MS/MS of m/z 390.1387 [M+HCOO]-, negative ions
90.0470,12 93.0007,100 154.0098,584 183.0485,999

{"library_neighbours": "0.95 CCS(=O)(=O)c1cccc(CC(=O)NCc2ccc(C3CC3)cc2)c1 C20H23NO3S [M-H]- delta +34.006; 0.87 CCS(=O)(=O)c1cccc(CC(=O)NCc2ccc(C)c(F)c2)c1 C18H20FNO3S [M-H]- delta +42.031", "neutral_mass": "345.1399", "candidate_formulas": "C13H29Cl2N3OS (-1.0 ppm), C16H24FNO4S (-1.5 ppm), C19H23NO3S (+1.8 ppm), C10H28N5O2PS2 (-4.9 ppm); 59 CHNOPSFCl formulas within 10 ppm", "formula": "C19H23NO3S", "rdbe": "9", "name": "2-[3-(ethanesulfonyl)phenyl]-N-[(4-ethylphenyl)methyl]acetamide", "smiles": "CCc1ccc(CNC(=O)Cc2cccc(S(=O)(=O)CC)c2)cc1", "instrument": "Bruker timsTOF Pro 2", "collision_energy": "40 eV", "ccs": "190.2"}
